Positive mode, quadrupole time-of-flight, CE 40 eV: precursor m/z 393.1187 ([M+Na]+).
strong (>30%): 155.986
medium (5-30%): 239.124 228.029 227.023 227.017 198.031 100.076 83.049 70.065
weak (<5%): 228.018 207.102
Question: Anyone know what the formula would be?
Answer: C17H23ClN2O5
Question: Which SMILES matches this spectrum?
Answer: CC(C)Oc1ncc(C(=O)N(CCC(=O)O)C2CCOCC2)cc1Cl
